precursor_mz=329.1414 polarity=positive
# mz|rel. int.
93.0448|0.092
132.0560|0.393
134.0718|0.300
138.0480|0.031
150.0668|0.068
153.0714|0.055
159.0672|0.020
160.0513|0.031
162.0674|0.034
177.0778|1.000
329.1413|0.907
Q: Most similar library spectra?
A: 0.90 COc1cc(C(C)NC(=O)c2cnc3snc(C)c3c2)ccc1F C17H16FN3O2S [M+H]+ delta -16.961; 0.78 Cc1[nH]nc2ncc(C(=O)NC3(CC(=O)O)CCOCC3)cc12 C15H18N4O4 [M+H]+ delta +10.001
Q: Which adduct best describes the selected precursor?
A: [M+H]+
Q: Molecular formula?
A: C17H17FN4O2
Q: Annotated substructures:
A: amide, methoxy, benzene ring, pyridine, imidazole, aryl fluoride
Q: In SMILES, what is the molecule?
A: COc1ccc(C(C)NC(=O)c2cnc3[nH]c(C)nc3c2)cc1F
Q: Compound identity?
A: N-[1-(3-fluoro-4-methoxyphenyl)ethyl]-2-methyl-3H-imidazo[4,5-b]pyridine-6-carboxamide
Q: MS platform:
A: Bruker timsTOF Pro 2
Q: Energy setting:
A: 20/40/60 eV combined
Q: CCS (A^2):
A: 187.7
